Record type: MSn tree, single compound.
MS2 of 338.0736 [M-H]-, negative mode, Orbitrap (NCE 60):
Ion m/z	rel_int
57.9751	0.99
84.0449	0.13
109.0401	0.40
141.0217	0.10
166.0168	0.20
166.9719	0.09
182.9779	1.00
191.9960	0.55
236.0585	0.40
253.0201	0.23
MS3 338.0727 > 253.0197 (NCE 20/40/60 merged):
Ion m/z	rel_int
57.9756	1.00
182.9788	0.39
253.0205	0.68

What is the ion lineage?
C15H17ClN3O2S- -(C4H7NO)-> C11H10ClN2OS-
Q: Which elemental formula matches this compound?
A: C15H18ClN3O2S
Q: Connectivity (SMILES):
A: CCCC(=O)Nc1ccc(Cl)c(NC(=S)NC(=O)C2CC2)c1
